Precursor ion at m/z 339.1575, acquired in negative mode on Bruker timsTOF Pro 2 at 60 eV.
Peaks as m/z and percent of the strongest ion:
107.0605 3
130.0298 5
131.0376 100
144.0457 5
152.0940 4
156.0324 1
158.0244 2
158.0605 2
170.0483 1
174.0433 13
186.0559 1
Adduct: [M-H]-
Formula: C17H20N6O2
Smiles: CCOc1ccc2cc(C(=O)N3CCCC(c4nnn[nH]4)C3)[nH]c2c1
